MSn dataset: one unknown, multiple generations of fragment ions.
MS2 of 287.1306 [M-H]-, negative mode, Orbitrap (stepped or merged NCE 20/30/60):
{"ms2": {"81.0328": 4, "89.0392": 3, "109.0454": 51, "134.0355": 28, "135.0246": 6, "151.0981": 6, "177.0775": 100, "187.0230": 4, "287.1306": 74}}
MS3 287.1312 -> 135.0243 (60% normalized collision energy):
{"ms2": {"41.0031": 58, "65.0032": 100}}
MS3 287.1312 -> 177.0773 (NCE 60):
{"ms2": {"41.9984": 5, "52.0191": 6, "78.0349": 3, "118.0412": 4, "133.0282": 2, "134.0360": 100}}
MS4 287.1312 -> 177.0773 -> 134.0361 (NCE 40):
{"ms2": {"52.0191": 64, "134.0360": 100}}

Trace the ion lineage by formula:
C15H16FN4O- -(C7H7F)-> C8H9N4O- -(C2H5N)-> C6H4N3O-
Question: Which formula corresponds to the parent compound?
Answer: C15H17FN4O
Question: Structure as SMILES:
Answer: O=C(Cc1cccc(F)c1)Nc1cn[nH]c1C1CCNC1
Question: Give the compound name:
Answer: 2-(3-fluorophenyl)-N-[5-(pyrrolidin-3-yl)-1H-pyrazol-4-yl]acetamide
